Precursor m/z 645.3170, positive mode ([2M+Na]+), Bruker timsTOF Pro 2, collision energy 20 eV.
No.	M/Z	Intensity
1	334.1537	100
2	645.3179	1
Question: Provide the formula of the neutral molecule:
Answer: C18H21N3O2
Question: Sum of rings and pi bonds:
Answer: 10
